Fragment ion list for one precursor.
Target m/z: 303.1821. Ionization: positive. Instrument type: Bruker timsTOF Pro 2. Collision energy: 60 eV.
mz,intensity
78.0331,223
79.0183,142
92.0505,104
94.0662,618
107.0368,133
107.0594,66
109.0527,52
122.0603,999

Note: [M+H]+ assumed; M = 303.1821 - 1.0073 = 302.1748 Da.
Mass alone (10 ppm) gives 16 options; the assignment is C16H22N4O2, error +1.8 ppm, RDBE 8.
Fragment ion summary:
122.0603 C7H8NO+, loss of C9H15N3O
107.0594 C6H7N2+, loss of C10H16N2O2
94.0662 C6H8N+, loss of C10H15N3O2
92.0505 C6H6N+, loss of C10H17N3O2
79.0183 C5H3O+, loss of C11H20N4O
78.0331 C5H4N+, loss of C11H19N3O2
The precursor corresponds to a C16H22N4O2 species with structure c1nn(C)cc1C1CN(Cc2ccc(OC)nc2)CC1CO.
